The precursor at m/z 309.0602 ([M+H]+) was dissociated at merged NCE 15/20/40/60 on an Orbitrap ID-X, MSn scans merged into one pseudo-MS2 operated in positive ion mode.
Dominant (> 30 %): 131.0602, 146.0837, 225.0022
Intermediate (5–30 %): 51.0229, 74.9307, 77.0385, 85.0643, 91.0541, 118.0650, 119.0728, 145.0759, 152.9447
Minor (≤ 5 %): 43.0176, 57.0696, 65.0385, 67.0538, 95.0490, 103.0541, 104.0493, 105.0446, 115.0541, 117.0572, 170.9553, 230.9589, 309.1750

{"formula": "C14H17BrN2O", "diagnostic_ions": "77.0385 = phenyl; 57.0696 = butyl cation", "smiles": "Cc1cc2c(cnn2C2CCCCO2)c(Br)c1C"}
